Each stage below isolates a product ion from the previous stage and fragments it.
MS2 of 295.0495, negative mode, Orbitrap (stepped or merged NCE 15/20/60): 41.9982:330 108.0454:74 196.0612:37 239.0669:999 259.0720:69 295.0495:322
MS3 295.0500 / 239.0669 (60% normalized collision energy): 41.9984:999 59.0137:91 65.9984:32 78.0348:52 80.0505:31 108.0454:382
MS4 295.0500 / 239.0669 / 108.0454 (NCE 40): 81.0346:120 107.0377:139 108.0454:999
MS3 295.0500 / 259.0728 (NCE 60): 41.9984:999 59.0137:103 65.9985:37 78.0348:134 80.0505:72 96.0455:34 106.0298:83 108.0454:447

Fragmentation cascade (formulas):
C10H13ClFN2O5-, minus ClFH2 gives C10H11N2O5-
C10H13ClFN2O5-, minus ClH gives C10H12FN2O5-
{"adduct": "[M+Cl]-", "formula": "C10H13FN2O5", "class": "Nucleosides, nucleotides, and analogues > Pyrimidine nucleosides > Pyrimidine 2-deoxyribonucleosides", "smiles": "C1(O)C(CO)OC(n2ccc(=O)[nH]c2=O)C1(C)F"}
